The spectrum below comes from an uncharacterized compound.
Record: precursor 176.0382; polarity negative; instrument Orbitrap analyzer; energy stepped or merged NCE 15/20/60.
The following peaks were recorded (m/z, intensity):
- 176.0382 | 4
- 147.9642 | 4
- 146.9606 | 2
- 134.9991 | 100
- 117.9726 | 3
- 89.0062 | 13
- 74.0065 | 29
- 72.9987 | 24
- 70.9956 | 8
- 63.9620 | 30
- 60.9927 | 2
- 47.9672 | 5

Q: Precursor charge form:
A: [M-H]-
Q: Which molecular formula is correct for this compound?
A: C6H11NO3S
Q: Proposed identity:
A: Alliin
Q: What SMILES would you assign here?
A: C=CC[S+]([O-])CC(N)C(=O)O
Q: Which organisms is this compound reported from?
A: Allium sativum, Allium ursinum, Allium cepa, Allium victorialis, among others
